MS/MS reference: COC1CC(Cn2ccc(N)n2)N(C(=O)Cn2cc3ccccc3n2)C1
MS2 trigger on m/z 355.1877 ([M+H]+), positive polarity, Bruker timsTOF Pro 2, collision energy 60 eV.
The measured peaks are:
{159.056, 0.06}  {131.061, 1.00}  {129.045, 0.03}  {114.091, 0.15}  {104.050, 0.23}  {103.054, 0.05}  {96.056, 0.04}  {82.065, 0.32}  {80.050, 0.09}  {77.039, 0.16}  {67.042, 0.04}
